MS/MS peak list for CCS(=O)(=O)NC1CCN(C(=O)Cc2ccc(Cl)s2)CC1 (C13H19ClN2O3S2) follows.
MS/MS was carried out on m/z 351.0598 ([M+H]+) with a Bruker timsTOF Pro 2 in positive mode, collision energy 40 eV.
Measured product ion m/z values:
82.0660/0.031; 84.0816/0.779; 97.0111/0.025; 99.0557/0.027; 110.0610/0.059; 130.9722/1.000; 171.9985/0.067; 193.1015/0.028; 242.0419/0.039
